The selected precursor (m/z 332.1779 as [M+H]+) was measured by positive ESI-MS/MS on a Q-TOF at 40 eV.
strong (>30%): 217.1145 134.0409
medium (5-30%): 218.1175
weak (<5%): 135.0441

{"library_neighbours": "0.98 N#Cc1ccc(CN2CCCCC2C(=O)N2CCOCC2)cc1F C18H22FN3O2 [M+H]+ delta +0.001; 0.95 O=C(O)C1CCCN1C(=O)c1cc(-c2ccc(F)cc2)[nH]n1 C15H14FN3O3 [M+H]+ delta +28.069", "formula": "C18H22FN3O2", "precursor_ion": "C18H23FN3O2+", "fragments": "217.1145 C13H14FN2+, 134.0409 C8H5FN+", "smiles": "N#Cc1cccc(CN2CCCCC2C(=O)N2CCOCC2)c1F"}
